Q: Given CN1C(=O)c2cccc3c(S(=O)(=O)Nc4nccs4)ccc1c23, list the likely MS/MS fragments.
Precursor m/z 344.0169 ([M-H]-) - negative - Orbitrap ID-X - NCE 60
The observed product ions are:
- TALL (over 30%): 200.0707, 182.0601 [C12H8NO-]
- MEDIUM (5 to 30%): 97.9937 [C3H2N2S-], 198.0550
- SHORT (up to 5%): 246.0219 [C12H8NO3S-], 226.0498, 183.0316
